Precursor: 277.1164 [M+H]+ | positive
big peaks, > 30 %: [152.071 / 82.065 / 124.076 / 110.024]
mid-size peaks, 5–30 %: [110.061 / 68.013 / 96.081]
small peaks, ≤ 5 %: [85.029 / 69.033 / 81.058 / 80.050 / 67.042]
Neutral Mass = 276.1086
Formula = C12H15F3N2O2
Groups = amide, trifluoromethyl
Smiles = Cc1oc(C(C)C)nc1C(=O)N1CC(C(F)(F)F)C1
Instrument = Bruker timsTOF Pro 2
Collision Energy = 40 eV
Ccs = 159.2
